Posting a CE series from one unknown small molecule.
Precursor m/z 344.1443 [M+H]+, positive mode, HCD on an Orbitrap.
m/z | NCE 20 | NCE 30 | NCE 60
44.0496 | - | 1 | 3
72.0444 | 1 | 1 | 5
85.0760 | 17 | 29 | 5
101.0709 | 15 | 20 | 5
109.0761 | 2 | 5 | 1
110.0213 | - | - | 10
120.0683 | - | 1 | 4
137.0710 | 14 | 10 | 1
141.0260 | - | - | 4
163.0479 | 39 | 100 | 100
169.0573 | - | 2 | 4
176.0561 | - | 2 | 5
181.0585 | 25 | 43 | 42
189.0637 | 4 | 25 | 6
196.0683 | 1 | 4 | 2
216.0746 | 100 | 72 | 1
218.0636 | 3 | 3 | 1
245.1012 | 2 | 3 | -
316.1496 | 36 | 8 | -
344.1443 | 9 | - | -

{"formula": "C13H16F3N7O", "smiles": "Cn1nc(Cn2cc(CN3CCNC(=O)C3)nn2)cc1C(F)(F)F"}
